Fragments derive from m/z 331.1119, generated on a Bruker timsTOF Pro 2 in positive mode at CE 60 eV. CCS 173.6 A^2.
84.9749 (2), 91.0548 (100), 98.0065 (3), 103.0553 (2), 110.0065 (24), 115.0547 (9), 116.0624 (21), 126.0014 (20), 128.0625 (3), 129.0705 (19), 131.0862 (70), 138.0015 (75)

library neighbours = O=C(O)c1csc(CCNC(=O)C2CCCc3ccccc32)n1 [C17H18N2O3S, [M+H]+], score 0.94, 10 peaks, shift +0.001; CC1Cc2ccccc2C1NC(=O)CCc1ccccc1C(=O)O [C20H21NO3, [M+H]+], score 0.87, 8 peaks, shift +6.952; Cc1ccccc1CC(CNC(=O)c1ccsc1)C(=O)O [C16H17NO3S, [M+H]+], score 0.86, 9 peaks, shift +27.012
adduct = [M+H]+
candidate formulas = C17H18N2O3S (+2.5 ppm), C12H24FO5PS (-6.0 ppm), C10H18F3N4O3P (-6.8 ppm), C14H19F5OS (-9.3 ppm), C15H17F3N2OS (+9.9 ppm); 75 CHNOPSFCl formulas within 10 ppm
formula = C17H18N2O3S
precursor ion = C17H19N2O3S+
fragments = 138.0015 C6H4NOS+, 131.0862 C10H11+, 91.0548 C7H7+
rdbe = 10
smiles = O=C(O)c1csc(CCNC(=O)C2CCc3ccccc3C2)n1
